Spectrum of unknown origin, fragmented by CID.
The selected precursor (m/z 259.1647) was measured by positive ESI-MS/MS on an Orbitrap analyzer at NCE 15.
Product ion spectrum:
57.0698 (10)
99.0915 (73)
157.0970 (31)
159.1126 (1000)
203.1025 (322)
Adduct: [M+H]+
Neutral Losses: C4H8 (butene) to 203.1025, C5H8O2 (C5H8O2 (Boc group as isobutene + CO2)) to 159.1126
Formula: C12H22N2O4
Smiles: COC(=O)C1CN(C(=O)OC(C)(C)C)C(C)CN1
